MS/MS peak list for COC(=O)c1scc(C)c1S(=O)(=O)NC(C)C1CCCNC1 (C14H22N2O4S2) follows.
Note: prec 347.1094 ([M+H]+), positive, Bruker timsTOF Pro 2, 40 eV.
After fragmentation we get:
(82.066,40)(C5H8N+)  (84.081,130)(C5H10N+)  (95.086,67)(C7H11+)  (112.113,999)(C7H14N+)  (203.980,53)(C6H6NO3S2+)  (215.979,48)(C7H6NO3S2+)  (218.979,247)(C7H7O4S2+)  (347.111,49)(C14H23N2O4S2+)
CCS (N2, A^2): 173.7
